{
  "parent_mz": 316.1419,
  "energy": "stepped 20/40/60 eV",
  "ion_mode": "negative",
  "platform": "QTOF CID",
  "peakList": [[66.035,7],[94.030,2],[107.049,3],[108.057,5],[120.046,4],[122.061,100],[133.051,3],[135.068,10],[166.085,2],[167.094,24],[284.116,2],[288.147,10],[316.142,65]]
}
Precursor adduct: [M-H]-. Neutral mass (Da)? 317.1488. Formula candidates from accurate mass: C14H27Cl2F2N (+1.0 ppm), C15H19N5O3 (+1.2 ppm), C13H16FN9 (-6.6 ppm), C15H22ClF2N3 (+6.8 ppm), C15H24FNO3S (+9.7 ppm); 31 CHNOPSFCl formulas within 10 ppm. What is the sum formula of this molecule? C15H19N5O3. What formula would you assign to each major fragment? 288.147 C14H18N5O2-, 167.094 C7H11N4O-, 135.068 C6H7N4-, 122.061 C7H8NO-, 66.035 C4H4N-. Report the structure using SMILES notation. COC1CN(C(=O)c2noc3c2CCCC3)CC1c1c[nH]nn1.
